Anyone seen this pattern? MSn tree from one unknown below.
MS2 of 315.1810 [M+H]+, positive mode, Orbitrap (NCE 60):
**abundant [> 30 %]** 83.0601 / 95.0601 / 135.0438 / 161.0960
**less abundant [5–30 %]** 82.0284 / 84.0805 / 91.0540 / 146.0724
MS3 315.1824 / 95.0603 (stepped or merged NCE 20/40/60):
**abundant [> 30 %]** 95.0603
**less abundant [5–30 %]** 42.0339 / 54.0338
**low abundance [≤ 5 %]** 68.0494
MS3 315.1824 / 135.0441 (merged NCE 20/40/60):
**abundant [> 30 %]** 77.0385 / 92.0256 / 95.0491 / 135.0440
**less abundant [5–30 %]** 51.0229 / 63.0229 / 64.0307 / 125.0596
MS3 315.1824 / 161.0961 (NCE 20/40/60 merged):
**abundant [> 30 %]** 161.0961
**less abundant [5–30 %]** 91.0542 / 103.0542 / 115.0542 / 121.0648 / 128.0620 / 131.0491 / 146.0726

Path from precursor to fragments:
C17H23N4O2+, minus C12H16N2O2 gives C5H7N2+
C17H23N4O2+, minus C6H10N4O gives C11H13O+
Formula	C17H22N4O2
Smiles	COc1cccc(C2CCCN2C(=O)NCc2cnn(C)c2)c1
